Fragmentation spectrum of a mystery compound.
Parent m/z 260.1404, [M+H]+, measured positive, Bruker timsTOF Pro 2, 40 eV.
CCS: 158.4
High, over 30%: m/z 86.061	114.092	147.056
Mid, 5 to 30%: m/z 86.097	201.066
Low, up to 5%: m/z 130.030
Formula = C14H17N3O2
Smiles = CCN(C)C(=O)CCn1cnc2ccccc2c1=O
